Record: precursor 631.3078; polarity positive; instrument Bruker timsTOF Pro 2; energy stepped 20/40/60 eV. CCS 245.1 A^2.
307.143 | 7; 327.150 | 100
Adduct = [2M+Na]+
Formula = C14H22F2N2O3
Precursor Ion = C28H44F4N4NaO6+
Fragments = 307.143 C14H21FN2NaO3+
